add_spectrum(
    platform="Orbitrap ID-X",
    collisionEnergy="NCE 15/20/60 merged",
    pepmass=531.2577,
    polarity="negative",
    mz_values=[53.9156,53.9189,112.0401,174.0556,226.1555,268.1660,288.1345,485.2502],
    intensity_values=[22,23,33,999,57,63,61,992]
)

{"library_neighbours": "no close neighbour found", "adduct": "[M+HCOO]-", "neutral_mass": "486.2591", "formula": "C24H34N6O5", "groups": "amide; guanidine; benzene ring", "smiles": "CC(=O)NC(CC(C)C)C(=O)NC(CCCN=C(N)N)C(=O)Nc1ccc2c(C)cc(=O)oc2c1", "name": "Ac-Leu-Arg-AMC"}
